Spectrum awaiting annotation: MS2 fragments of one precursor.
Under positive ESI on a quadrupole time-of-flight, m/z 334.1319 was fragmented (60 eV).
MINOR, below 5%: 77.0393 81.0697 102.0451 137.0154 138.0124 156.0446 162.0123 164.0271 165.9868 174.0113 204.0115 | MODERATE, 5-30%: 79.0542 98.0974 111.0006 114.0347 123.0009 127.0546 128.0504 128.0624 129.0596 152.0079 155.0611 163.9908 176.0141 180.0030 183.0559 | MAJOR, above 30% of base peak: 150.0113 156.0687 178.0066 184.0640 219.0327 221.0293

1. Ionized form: [M+H]+
2. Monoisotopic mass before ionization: 333.1244
3. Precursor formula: C17H21ClN3O2+
4. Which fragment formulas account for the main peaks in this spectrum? 219.0327 C11H8ClN2O+; 156.0687 C10H8N2+; 155.0611 C10H7N2+
5. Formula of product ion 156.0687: C10H8N2+
6. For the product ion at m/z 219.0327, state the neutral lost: C6H13NO
7. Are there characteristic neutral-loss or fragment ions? 77.0393 = phenyl
8. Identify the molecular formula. C17H20ClN3O2
9. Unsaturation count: 9
10. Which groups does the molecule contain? amide, alcohol, benzene ring, pyrrolidine, pyrazole, aryl chloride
11. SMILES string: Cn1cc(C(=O)N2CCC(CCO)C2)c(-c2ccccc2Cl)n1
12. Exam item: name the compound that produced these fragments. 2-{1-[3-(2-chlorophenyl)-1-methyl-1H-pyrazole-4-carbonyl]pyrrolidin-3-yl}ethan-1-ol
